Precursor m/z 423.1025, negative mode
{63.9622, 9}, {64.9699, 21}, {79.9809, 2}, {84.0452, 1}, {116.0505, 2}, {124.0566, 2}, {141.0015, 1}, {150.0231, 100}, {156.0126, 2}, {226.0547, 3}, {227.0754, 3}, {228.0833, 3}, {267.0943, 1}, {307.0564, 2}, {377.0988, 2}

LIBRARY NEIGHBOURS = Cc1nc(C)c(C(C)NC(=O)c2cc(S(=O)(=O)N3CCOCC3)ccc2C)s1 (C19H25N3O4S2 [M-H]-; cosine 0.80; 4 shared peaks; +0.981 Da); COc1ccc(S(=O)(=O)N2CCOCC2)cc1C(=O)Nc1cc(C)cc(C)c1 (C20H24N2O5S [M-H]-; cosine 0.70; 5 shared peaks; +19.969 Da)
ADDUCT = [M+HCOO]-
FORMULA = C18H19FN2O4S
FRAGMENTS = 150.0231 C4H8NO3S-; 64.9699 HO2S-; 63.9622 O2S-
SMILES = Cc1cc(NC(=O)c2cccc(S(=O)(=O)NC3CCOC3)c2)ccc1F
INSTRUMENT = Orbitrap ID-X
COLLISION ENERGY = NCE 60
